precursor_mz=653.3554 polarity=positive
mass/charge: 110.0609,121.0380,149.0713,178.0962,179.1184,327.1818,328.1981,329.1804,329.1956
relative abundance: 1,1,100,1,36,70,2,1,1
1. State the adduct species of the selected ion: [2M+H]+
2. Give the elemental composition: C18H22N4O2
3. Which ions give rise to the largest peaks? 327.1818 C18H23N4O2+, 179.1184 C10H15N2O+, 149.0713 C8H9N2O+
4. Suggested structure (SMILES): O=C(c1[nH]nc2c1CCCC2)N1CCC(OCc2ccncc2)C1
5. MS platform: Bruker timsTOF Pro 2
6. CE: 60 eV
7. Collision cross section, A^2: 248.2
